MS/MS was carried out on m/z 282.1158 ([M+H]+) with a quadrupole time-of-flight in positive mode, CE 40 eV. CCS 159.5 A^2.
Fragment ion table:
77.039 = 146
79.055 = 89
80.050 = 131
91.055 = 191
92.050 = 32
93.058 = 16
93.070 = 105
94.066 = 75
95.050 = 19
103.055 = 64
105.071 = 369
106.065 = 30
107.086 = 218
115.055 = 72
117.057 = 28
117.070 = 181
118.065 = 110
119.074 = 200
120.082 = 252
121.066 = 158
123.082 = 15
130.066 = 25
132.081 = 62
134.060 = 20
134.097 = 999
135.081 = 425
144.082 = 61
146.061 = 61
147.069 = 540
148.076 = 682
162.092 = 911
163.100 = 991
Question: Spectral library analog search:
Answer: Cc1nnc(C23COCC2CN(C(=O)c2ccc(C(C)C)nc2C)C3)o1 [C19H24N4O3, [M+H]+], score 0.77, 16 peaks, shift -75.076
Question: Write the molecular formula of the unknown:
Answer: C14H19NO3S
Question: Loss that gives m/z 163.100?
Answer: C4H7O2S
Question: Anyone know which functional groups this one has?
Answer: aniline nitrogen; sulfonamide; benzene ring
Question: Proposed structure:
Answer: Cc1cc(C)c2c(c1)N(S(=O)(=O)C1(C)CC1)CCO2
